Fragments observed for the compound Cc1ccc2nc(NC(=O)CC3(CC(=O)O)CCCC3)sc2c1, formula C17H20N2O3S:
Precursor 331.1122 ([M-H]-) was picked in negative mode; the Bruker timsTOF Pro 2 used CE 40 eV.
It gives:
strong (>30%): 163.033 [C8H7N2S-]
medium (5-30%): 123.082 [C8H11O-] 136.023 [C7H6NS-]
CCS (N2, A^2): 181.8
